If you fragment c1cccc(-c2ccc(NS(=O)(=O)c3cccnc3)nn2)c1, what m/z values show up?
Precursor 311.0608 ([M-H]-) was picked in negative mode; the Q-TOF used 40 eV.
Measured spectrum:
# High (over 30%)
78.034, 141.997, 170.072
# Mid (5 to 30%)
94.029, 117.045, 140.050, 219.093, 247.098, 311.061
# Low (up to 5%)
142.066, 217.077, 245.082
CCS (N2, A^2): 184.1
